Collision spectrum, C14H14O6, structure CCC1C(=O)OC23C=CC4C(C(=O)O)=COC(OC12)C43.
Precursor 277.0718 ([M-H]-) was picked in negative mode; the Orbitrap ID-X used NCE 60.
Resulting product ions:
over 30%: 44.9978, 128.0628, 143.0863. 5 to 30%: 89.0393, 145.0656, 155.0499, 156.0578, 161.0969.
